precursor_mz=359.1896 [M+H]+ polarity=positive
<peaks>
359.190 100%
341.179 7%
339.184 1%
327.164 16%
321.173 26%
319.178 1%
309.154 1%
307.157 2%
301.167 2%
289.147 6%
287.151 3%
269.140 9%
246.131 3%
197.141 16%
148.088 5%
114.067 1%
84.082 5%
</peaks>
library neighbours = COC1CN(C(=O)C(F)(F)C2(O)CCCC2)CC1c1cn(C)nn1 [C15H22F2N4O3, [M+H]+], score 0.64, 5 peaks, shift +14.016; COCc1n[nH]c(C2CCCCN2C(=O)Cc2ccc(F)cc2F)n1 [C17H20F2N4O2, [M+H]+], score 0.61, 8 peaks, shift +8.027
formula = C16H24F2N4O3
smiles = COCc1n[nH]c(C2CCCCN2C(=O)C(F)(F)C2(O)CCCC2)n1
instrument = Bruker timsTOF Pro 2
collision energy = 20 eV
ccs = 180.2
